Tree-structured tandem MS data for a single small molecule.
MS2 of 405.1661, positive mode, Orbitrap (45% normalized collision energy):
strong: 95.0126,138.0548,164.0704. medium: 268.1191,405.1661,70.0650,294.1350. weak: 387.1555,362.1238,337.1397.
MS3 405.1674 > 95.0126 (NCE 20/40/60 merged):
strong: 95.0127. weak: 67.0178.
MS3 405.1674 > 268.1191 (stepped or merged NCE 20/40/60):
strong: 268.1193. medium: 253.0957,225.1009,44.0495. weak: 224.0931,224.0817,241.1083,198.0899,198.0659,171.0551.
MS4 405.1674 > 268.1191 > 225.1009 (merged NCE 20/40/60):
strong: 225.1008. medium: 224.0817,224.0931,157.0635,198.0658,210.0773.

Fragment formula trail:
C21H21N6O3+ -(C16H18N6O)-> C5H3O2+
C21H21N6O3+ -(C7H7NO2)-> C14H14N5O+ -(C2H3O)-> C12H11N5+
- Adduct: [M+H]+
- Chemical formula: C21H20N6O3
- Give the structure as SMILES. COc1ccc(-n2ncc3c(N4CCN(C(=O)c5ccco5)CC4)ncnc32)cc1
